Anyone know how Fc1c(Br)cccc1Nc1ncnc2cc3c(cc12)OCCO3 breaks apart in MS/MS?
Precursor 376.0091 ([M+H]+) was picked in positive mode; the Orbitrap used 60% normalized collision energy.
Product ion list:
213.0699 48
221.0586 100
241.0647 81
277.0849 50 C16H11N3O2+
278.0927 67 C16H12N3O2+
296.0831 39 C16H11FN3O2+
299.9769 41 C13H7BrN3O+
302.9806 62
